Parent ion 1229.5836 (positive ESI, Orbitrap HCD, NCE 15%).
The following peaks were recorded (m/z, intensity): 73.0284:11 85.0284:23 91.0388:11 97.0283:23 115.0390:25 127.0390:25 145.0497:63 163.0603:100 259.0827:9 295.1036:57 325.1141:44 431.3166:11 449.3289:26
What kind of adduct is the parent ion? [M+H]+. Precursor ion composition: C56H93O29+. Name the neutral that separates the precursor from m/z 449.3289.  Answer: C29H48O24. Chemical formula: C56H92O29. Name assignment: Digitonin. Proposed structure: CC1CCC2(OC1)OC1C(O)C3C4CCC5CC(OC6OC(CO)C(OC7OC(CO)C(O)C(OC8OCC(O)C(O)C8O)C7OC7OC(CO)C(O)C(OC8OC(CO)C(O)C(O)C8O)C7O)C(O)C6O)C(O)CC5(C)C4CCC3(C)C1C2C. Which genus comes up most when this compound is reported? Digitalis.
